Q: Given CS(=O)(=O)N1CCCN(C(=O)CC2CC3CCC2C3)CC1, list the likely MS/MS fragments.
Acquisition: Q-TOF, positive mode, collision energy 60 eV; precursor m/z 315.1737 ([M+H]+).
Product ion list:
- Tall [30-100%]: 99.093 [C5H11N2+]; 95.087 [C7H11+]; 101.108 [C5H13N2+]; 109.102 [C8H13+]; 179.085
- Medium [5-30%]: 81.071 [C6H9+]; 67.056 [C5H7+]; 122.028 [C3H8NO2S+]
